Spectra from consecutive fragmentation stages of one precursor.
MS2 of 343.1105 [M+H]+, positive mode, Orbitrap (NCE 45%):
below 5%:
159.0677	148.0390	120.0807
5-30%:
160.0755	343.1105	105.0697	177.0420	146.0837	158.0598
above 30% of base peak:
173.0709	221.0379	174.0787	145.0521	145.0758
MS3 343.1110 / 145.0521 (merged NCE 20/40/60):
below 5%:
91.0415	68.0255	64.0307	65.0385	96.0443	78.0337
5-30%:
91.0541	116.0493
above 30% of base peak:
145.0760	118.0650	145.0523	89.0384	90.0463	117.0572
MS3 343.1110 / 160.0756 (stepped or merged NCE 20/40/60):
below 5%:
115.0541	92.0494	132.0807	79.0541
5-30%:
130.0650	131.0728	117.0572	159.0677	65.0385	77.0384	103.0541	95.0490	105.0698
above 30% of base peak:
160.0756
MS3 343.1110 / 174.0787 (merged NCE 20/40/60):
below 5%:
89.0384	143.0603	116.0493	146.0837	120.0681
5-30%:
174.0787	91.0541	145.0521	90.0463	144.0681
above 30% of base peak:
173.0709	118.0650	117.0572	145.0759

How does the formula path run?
C18H19N2O3S+, minus C9H12NO2S gives C9H7NO+
C18H19N2O3S+, minus C8H9NO2S gives C10H10NO+
C18H19N2O3S+, minus C8H9O2S gives C10H10N2O+
1. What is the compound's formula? C18H18N2O3S
2. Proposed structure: Cc1cccc(CS(=O)(=O)NCc2ccc(-c3ccco3)nc2)c1
